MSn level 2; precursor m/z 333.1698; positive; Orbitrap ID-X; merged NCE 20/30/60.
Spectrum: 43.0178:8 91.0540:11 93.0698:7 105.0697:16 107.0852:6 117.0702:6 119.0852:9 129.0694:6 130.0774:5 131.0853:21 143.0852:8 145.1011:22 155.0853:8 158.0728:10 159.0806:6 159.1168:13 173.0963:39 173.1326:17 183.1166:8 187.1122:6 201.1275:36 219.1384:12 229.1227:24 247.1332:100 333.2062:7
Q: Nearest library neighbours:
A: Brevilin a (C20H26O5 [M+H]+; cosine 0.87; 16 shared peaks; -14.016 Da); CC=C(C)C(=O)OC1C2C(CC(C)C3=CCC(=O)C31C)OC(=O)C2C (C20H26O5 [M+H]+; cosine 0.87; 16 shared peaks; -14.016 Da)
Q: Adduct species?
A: [M+H]+
Q: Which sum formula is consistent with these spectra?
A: C19H24O5
Q: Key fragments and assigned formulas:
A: 247.1332 C15H19O3+, 201.1275 C14H17O+, 173.0963 C12H13O+
Q: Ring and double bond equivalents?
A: 8
